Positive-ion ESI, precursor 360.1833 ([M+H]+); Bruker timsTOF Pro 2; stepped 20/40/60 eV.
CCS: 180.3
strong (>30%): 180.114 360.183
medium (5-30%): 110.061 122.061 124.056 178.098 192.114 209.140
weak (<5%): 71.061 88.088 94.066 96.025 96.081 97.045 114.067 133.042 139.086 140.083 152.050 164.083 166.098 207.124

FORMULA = C18H22FN5O2
SMILES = CN(C)c1nc(O)cc(C2CCN(C(=O)CCc3cncc(F)c3)C2)n1
